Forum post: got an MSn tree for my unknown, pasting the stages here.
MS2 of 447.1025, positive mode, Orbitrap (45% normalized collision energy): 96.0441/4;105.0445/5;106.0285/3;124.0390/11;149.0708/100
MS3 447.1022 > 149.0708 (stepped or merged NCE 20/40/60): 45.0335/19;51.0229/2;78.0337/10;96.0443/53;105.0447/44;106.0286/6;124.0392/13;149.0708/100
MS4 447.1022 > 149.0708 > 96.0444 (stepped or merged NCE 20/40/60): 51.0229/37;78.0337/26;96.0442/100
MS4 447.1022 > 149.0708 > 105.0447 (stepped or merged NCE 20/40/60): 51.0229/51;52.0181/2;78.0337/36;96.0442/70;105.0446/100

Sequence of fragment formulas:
C20H24BrN4O3+ -(C12H15BrN2O2)-> C8H9N2O+ -(C3H3N)-> C5H6NO+
C20H24BrN4O3+ -(C12H15BrN2O2)-> C8H9N2O+ -(C2H4O)-> C6H5N2+
What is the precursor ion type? [M+H]+
Write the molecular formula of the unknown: C20H23BrN4O3
Structure, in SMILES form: O=C(NCCN1CCN(C(=O)COc2ccc(Br)cc2)CC1)c1ccccn1
